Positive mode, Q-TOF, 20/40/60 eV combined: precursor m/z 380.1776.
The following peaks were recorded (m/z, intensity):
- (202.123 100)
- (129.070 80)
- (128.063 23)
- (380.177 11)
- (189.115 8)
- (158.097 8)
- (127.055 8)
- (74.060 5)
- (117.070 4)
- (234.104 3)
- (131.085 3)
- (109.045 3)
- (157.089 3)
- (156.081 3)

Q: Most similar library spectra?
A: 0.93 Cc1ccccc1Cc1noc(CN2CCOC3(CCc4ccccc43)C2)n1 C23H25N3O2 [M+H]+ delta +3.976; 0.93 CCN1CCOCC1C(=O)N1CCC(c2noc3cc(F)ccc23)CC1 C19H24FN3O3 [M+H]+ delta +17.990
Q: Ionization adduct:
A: [M+H]+
Q: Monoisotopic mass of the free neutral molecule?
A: 379.1696
Q: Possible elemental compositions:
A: C19H23F2N3O3 (-1.1 ppm), C22H22FN3O2 (+1.9 ppm), C18H28ClF2NO3 (-5.9 ppm); 78 CHNOPSFCl formulas within 10 ppm
Q: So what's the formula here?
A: C22H22FN3O2
Q: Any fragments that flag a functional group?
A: 109.045 = fluorobenzyl
Q: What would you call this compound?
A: 4'-({3-[(3-fluorophenyl)methyl]-1,2,4-oxadiazol-5-yl}methyl)-2,3-dihydrospiro[indene-1,2'-morpholine]
Q: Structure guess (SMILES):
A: Fc1cccc(Cc2noc(CN3CCOC4(CCc5ccccc54)C3)n2)c1
